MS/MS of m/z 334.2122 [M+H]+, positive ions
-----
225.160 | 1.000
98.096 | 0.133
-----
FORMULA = C18H27N3O3
PRECURSOR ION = C18H28N3O3+
FRAGMENTS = 225.160 C12H21N2O2+; 98.096 C6H12N+
RDBE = 7
SMILES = Cc1cc(OCC2CCCN(C(=O)NC3CCOCC3)C2)ccn1
INSTRUMENT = Orbitrap ID-X
COLLISION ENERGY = NCE 20
